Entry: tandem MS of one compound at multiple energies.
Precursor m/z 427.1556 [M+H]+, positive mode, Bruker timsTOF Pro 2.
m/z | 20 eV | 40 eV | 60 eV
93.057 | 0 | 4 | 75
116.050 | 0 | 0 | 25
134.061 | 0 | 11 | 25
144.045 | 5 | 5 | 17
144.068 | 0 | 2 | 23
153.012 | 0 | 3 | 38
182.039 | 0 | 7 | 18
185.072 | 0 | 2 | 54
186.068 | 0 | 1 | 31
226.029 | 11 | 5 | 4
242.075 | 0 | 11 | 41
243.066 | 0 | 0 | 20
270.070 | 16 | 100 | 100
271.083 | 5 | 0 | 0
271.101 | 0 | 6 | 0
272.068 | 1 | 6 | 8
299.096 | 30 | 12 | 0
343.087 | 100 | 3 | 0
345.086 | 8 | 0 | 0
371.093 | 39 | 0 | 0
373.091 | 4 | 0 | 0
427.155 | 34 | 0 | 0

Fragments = 371.093 C16H15N6O3S+, 182.039 C7H8N3OS+, 153.012 C6H5N2OS+, 93.057 C6H7N+
Formula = C20H22N6O3S
Smiles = n1(-c2ccccc2)cc(C(=O)Nc2nc3c(s2)CN(C(=O)OC(C)(C)C)CC3)nn1
